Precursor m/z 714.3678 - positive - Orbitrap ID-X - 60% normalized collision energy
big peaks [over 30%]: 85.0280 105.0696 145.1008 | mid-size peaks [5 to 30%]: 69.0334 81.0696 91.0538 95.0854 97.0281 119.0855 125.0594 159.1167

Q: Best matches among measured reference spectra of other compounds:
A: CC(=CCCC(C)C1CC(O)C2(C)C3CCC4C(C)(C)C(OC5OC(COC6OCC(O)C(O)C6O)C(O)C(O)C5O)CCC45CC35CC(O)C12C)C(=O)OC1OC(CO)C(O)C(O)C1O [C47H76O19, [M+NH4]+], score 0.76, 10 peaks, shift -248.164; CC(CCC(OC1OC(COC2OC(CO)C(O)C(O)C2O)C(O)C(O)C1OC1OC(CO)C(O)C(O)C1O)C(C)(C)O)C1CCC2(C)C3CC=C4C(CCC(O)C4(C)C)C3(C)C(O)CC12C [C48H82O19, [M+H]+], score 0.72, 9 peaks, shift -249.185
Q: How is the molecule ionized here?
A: [M+NH4]+
Q: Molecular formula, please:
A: C35H52O14
Q: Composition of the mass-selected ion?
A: C35H56NO14+
Q: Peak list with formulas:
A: 145.1008 C11H13+, 105.0696 C8H9+, 85.0280 C4H5O2+
Q: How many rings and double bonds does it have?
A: 10
Q: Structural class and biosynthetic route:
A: Terpenoids / Steroids / Cardenolides
Q: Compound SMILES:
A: CC12CCC(OC3OC(CO)C(O)C(O)C3OC3OC(CO)C(O)C(O)C3O)CC1=CCC1C2CCC2(C)C(C3=CC(=O)OC3)CCC12O
Q: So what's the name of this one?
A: Xysmalorin
Q: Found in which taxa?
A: Xysmalobium undulatum
